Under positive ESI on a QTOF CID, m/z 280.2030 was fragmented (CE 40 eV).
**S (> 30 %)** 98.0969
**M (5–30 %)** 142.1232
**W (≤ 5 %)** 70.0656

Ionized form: [M+H]+. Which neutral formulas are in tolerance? C13H30NO3P (-2.2 ppm), C15H25N3O2 (+3.7 ppm), C10H26ClN7 (+6.8 ppm), C10H23F2N7 (-9.2 ppm); 9 CHNOPSFCl formulas within 10 ppm. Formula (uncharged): C15H25N3O2. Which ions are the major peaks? 142.1232 C8H16NO+, 98.0969 C6H12N+. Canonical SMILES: OCCC1CCCCN1Cc1nc(C2CCCC2)no1.
